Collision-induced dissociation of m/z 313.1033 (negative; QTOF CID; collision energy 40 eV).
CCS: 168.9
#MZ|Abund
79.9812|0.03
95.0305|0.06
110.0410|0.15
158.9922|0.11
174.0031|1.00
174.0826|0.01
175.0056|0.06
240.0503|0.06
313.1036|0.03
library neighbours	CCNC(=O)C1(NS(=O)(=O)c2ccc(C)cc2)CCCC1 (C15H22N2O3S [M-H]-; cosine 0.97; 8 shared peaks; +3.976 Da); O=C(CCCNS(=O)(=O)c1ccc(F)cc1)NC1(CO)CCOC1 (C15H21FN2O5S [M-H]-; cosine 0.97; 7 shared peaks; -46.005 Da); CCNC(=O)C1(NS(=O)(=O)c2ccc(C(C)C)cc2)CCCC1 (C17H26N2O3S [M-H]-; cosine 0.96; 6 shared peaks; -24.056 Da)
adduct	[M-H]-
candidate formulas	C14H19FN2O3S (+1.7 ppm), C9H15ClN10O (-4.2 ppm), C12H16F2N6S (-6.2 ppm), C15H20FO4P (+7.2 ppm); 52 CHNOPSFCl formulas within 10 ppm
formula	C14H19FN2O3S
precursor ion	C14H18FN2O3S-
fragments	240.0503 C11H11FNO2S-; 174.0031 C6H5FNO2S-; 158.9922 C6H4FO2S-; 95.0305 C6H4F-
smiles	CCNC(=O)C1(NS(=O)(=O)c2ccc(F)cc2)CCCC1
name	N-ethyl-1-(4-fluorobenzenesulfonamido)cyclopentane-1-carboxamide
